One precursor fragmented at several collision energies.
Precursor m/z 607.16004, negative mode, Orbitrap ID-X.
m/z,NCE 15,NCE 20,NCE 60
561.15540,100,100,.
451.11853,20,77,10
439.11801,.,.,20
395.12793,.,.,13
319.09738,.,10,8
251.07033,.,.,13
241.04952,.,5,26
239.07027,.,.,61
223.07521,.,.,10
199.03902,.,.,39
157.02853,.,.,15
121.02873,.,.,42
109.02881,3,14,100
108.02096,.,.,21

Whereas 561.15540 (C34H25O8-) is the most intense fragment under gentle conditions, 109.02881 (C6H5O2-) prevails under harsh ones.
- Which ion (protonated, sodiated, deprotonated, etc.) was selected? [M+HCOO]-
- Neutral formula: C34H26O8
- To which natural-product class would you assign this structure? Shikimates and Phenylpropanoids; Isoflavonoids
- Structure, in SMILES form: C12C3C=C(C)CC1c1ccc(O)cc1OC2(c1ccc(O)cc1O)Oc1cc(-c2cc4ccc(O)cc4o2)cc(O)c13
- Compound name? Albanol A
